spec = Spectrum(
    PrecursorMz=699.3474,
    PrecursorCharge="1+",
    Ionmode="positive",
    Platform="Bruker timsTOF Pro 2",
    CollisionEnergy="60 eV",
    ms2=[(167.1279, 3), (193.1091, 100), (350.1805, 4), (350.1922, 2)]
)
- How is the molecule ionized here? [2M+H]+
- What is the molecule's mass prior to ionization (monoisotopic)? 349.1714
- Molecular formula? C17H21F2N5O
- Compound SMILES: Cn1cnnc1C1CCN(C(=O)NCc2ccc(C(F)F)cc2)CC1
